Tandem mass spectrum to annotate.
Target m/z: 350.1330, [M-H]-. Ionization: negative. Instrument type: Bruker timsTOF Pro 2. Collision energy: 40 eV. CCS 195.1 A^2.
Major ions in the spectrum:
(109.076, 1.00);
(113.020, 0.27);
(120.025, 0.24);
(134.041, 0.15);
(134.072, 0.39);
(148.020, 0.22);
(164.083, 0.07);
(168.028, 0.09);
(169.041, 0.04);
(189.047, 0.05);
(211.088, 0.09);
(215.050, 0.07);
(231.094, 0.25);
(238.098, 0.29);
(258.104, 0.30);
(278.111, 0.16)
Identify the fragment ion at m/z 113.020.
C6H3F2-
Precursor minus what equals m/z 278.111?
C3H4O2
Assigned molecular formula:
C17H19F2N3O3
Which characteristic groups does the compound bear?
carboxylic acid; amide; benzene ring; pyrazole; aryl fluoride
Tentative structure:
CC(C)c1cc(C(=O)N(CCC(=O)O)Cc2cccc(F)c2F)n[nH]1
Identify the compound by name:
3-{N-[(2,3-difluorophenyl)methyl]-1-[5-(propan-2-yl)-1H-pyrazol-3-yl]formamido}propanoic acid
